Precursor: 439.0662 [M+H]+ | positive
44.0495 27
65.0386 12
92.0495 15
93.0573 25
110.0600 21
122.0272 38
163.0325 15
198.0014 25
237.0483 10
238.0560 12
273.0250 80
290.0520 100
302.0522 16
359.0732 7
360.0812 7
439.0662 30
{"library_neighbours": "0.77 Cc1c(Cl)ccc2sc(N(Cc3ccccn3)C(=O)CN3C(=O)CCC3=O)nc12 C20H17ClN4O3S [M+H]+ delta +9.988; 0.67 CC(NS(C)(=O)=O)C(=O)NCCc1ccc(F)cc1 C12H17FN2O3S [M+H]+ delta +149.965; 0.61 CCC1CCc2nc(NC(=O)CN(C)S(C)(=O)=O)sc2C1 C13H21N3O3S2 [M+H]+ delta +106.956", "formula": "C18H19ClN4O3S2", "rdbe": "11", "smiles": "Cc1cc(Cl)cc2sc(N(Cc3ccccn3)C(=O)CN(C)S(C)(=O)=O)nc12", "instrument": "Orbitrap ID-X, MSn scans merged into one pseudo-MS2", "collision_energy": "stepped or merged NCE 20/30/40/60"}
